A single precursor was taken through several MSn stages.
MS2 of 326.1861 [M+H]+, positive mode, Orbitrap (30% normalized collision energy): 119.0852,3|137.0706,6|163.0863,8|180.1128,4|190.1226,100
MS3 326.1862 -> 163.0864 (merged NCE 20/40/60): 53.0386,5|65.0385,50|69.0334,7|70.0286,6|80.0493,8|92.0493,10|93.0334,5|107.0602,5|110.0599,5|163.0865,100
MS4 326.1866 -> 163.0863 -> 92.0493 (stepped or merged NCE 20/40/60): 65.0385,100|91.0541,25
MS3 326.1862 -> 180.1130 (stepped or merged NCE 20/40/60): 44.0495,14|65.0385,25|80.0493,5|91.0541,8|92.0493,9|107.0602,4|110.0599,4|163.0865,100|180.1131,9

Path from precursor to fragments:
C19H24N3O2+ -(C10H13NO)-> C9H11N2O+ -(C3H5NO)-> C6H6N+
C19H24N3O2+ -(C10H10O)-> C9H14N3O+
Formula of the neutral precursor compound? C19H23N3O2. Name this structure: N-[2-(4-cyclopropyl-6-oxo-1,6-dihydropyrimidin-1-yl)ethyl]-2-phenylbutanamide. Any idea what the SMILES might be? CCC(C(=O)NCCn1cnc(C2CC2)cc1=O)c1ccccc1.
